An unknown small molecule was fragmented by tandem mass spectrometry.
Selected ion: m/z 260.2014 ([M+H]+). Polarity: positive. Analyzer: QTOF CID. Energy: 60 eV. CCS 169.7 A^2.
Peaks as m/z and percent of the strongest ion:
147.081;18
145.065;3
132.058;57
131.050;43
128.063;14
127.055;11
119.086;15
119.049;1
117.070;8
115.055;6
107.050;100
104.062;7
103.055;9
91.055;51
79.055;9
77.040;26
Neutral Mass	259.1936
Precursor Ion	C17H26NO+
Fragments	132.058 C9H8O+; 131.050 C9H7O+; 107.050 C7H7O+; 91.055 C7H7+; 77.040 C6H5+
Diagnostic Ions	107.050 = hydroxybenzyl, 91.055 = benzyl/tropylium, 77.040 = phenyl
Formula	C17H25NO
Rdbe	6
Groups	phenol; secondary amine; benzene ring
Smiles	CC1(C)CC(CNC2CCCc3ccc(O)cc32)C1
